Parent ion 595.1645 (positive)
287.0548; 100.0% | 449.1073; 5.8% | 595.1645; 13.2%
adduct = [M]+
formula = C27H31O15+
precursor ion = C27H31O15+
fragments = 449.1073 C21H21O11+; 287.0548 C15H11O6+
neutral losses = C6H10O4 (an anhydro-deoxyhexose) to 449.1073
class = Phenylpropanoids and polyketides / Flavonoids
name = Cyanidin 3-O-rutinoside
smiles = C1(O)C(C)OC(OCC2OC(Oc3cc4c(O)cc(O)cc4[o+]c3-c3ccc(O)c(O)c3)C(O)C(O)C2O)C(O)C1O
instrument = Orbitrap ID-X
collision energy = NCE 20%
